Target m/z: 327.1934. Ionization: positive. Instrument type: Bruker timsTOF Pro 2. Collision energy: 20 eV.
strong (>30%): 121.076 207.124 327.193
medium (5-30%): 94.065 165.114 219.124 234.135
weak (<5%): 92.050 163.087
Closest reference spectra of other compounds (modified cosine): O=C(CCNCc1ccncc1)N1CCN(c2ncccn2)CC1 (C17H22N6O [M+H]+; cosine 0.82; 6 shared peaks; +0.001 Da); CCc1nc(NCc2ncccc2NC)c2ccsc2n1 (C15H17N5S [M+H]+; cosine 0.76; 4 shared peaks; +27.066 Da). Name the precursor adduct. [M+H]+. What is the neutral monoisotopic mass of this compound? 326.1855. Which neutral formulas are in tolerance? C19H25F3O (+1.1 ppm), C17H22N6O (+1.9 ppm), C21H26O3 (-6.3 ppm), C12H28FN4O3P (-6.7 ppm), C18H27FO4 (-9.9 ppm); 33 CHNOPSFCl formulas within 10 ppm. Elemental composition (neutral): C17H22N6O. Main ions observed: 207.124 C10H15N4O+, 165.114 C8H13N4+, 121.076 C7H9N2+. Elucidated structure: O=C(CCNCc1cccnc1)N1CCN(c2ncccn2)CC1.
